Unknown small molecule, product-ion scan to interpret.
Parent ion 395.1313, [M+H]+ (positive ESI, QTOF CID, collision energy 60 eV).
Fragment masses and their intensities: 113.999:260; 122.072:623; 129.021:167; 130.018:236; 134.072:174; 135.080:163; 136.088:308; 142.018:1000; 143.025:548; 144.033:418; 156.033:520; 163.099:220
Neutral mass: 394.1230. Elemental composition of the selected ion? C18H24ClN4O2S+. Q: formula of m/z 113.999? C4H4NOS+. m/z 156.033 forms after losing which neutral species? C12H17NO2S. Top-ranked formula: C18H23ClN4O2S. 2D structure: CC(C)(C)c1ccc(S(=O)(=O)N2CCN(c3ncncc3Cl)CC2)cc1.
